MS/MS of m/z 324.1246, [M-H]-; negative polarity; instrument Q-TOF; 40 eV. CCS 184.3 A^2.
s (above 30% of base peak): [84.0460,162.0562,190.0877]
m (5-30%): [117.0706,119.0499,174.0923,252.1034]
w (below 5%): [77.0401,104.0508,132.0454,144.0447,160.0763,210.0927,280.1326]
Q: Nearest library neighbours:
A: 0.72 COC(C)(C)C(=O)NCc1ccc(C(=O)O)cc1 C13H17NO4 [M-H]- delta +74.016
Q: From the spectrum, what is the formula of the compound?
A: C19H19NO4
Q: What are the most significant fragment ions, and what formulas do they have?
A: 190.0877 C11H12NO2-, 162.0562 C9H8NO2-, 84.0460 C4H6NO-
Q: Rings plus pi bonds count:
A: 11
Q: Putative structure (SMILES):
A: O=C(O)c1ccc(CNC(=O)C2CCOC2c2ccccc2)cc1
